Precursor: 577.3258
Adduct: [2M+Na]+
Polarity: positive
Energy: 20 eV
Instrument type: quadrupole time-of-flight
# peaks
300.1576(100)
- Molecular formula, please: C16H23NO3
- Which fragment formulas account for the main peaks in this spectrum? 300.1576 C16H23NNaO3+
